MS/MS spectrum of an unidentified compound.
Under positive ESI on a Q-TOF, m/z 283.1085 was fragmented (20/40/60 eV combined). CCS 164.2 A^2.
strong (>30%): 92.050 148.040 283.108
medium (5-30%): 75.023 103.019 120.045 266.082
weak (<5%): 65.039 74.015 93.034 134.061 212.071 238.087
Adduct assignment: [M+H]+. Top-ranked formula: C16H14N2O3. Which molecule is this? 3-(3,4-dihydro-2H-1,4-benzoxazine-4-carbonyl)benzamide. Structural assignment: c1ccc(C(N)=O)cc1C(=O)N1CCOc2ccccc21.
